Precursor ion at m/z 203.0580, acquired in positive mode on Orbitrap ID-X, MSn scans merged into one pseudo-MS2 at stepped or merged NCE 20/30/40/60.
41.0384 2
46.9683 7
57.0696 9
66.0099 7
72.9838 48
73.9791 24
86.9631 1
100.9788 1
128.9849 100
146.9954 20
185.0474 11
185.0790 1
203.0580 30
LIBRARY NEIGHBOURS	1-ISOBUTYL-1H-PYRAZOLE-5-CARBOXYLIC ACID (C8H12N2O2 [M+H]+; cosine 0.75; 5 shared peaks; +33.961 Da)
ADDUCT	[M+H]+
NEUTRAL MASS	202.0509
FORMULA	C8H11ClN2O2
FRAGMENTS	185.0474 C8H10ClN2O+; 146.9954 C4H4ClN2O2+; 128.9849 C4H2ClN2O+
DIAGNOSTIC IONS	57.0696 = butyl cation
GROUPS	carboxylic acid; pyrazole; aryl chloride
SMILES	CCC(C)n1cc(Cl)c(C(=O)O)n1
